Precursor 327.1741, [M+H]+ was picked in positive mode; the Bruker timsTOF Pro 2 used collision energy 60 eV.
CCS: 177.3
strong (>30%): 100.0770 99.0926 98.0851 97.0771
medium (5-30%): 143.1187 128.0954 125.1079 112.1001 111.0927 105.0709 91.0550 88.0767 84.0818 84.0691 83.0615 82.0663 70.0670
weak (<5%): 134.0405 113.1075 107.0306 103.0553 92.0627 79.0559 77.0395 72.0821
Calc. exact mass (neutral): 326.1664. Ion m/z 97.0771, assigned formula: C5H9N2+. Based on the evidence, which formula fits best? C16H26N2O3S. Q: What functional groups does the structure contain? alcohol, tertiary amine, benzene ring, piperazine. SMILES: Cc1ccc(C)c(S(=O)(=O)CCN2CCN(CCO)CC2)c1.
